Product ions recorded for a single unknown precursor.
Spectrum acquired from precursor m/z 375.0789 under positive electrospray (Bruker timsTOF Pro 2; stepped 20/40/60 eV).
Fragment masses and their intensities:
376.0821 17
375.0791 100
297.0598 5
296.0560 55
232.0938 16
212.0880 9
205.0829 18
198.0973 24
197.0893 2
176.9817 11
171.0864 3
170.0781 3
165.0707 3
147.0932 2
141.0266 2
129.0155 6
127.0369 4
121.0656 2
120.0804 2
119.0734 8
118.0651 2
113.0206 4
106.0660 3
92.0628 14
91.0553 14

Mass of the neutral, [M+H]+ basis: 375.0789 - 1.0073 = 374.0716 Da
Within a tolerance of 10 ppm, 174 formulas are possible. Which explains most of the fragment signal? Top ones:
C15H15N6O2PS +0.4 ppm, 93%
C18H12F2N2O5 +0.5 ppm, 93%
C16H14F4N2O2S +1.1 ppm, 93%
C13H10N8O6 -1.9 ppm, 93%
On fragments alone C16H14F4N2O2S and C13H10N8O6 are a draw. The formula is C16H14F4N2O2S (+1.1 ppm, RDBE 9).
Taking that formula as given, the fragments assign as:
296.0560 C14H12F2NO2S+, loss of C2H3F2N
176.9817 C6H3F2O2S+, loss of C10H12F2N2
170.0781 C9H10F2N+, loss of C7H5F2NO2S
119.0734 C8H9N+, loss of C8H6F4NO2S
Putative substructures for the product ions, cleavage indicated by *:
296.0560 *Cc1ccc(NS(=O)(=O)c2c(F)cccc2F)cc1C*
176.9817 *S(=O)(=O)c1c(F)cccc1F
119.0734 *c1ccc2c(c1)CN(*)C2
The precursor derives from N-[2-(2,2-difluoroethyl)-2,3-dihydro-1H-isoindol-5-yl]-2,6-difluorobenzene-1-sulfonamide (C16H14F4N2O2S), SMILES O=S(=O)(Nc1ccc2c(c1)CN(CC(F)F)C2)c1c(F)cccc1F.
